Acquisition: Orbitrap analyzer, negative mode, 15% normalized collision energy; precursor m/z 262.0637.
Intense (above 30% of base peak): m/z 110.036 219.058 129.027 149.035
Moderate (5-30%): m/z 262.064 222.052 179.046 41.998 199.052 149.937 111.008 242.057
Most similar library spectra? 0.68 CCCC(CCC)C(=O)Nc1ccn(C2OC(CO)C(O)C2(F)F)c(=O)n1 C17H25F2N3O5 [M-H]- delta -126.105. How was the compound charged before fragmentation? [M-H]-. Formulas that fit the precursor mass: C14H14ClNO2 (-1.3 ppm), C9H11F2N3O4 (-3.0 ppm), C7H14ClN7S (-3.9 ppm), C10H15FNO4P (-4.9 ppm); 16 CHNOPSFCl formulas within 5 ppm. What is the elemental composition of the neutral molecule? C9H11F2N3O4. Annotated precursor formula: C9H10F2N3O4-. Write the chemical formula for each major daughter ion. 222.052 C9H8N3O4-, 219.058 C8H9F2N2O3-, 149.035 C7H5N2O2-, 129.027 C5H3F2N2-, 110.036 C4H4N3O-. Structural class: Nucleosides, nucleotides, and analogues > Pyrimidine nucleosides > Pyrimidine 2-deoxyribonucleosides. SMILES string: C(O)C1OC(n2ccc(N)nc2=O)C(F)(F)C1O. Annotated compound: gemcitabine. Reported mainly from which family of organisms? Trichocomaceae.
